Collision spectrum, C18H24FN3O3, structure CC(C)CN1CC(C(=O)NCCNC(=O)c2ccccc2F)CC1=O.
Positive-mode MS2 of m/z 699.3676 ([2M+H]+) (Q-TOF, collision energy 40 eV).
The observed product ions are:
peak_mz = [86.097, 350.188]
intensity = [3, 100]
ion = ["C5H12N+", "C18H25FN3O3+"]
CCS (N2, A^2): 249.8
